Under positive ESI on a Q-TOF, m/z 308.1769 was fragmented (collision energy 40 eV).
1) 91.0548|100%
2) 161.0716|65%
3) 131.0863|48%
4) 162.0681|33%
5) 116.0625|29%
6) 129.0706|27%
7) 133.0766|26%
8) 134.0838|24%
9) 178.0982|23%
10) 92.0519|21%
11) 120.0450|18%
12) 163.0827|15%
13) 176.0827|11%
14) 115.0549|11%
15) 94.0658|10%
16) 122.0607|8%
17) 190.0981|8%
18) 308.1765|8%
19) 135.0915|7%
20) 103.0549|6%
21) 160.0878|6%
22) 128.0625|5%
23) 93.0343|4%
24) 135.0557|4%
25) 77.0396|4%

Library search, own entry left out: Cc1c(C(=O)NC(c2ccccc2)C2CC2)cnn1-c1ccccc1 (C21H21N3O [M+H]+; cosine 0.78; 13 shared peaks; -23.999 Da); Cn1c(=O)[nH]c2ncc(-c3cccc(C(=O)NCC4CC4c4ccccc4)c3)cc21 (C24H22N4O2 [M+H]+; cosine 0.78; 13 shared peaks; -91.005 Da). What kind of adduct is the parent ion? [M+H]+. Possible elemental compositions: C19H21N3O (+3.8 ppm), C11H22F5N3O (+4.3 ppm), C9H19F2N9O (+5.1 ppm), C14H27FNO3P (-5.3 ppm); 15 CHNOPSFCl formulas within 10 ppm. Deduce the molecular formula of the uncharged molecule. C19H21N3O. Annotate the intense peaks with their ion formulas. 162.0681 C8H8N3O+; 161.0716 C9H9N2O+; 134.0838 C8H10N2+; 133.0766 C8H9N2+; 131.0863 C10H11+; 129.0706 C10H9+; 116.0625 C9H8+; 91.0548 C7H7+. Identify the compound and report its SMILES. Cc1ncc(C(=O)NCC2CC2c2ccccc2)c(C2CC2)n1. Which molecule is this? 4-cyclopropyl-2-methyl-N-{[(1R,2R)-2-phenylcyclopropyl]methyl}pyrimidine-5-carboxamide.
